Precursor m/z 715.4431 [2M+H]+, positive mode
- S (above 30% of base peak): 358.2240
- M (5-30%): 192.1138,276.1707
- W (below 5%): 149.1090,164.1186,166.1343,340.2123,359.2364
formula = C19H27N5O2
fragments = 358.2240 C19H28N5O2+; 276.1707 C15H22N3O2+; 192.1138 C10H14N3O+; 164.1186 C9H14N3+
smiles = c1(C2OCCCC2C(=O)N2CCC(c3ccnn3C)CC2)cnn(C)c1
instrument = Bruker timsTOF Pro 2
collision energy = 40 eV
ccs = 253.1
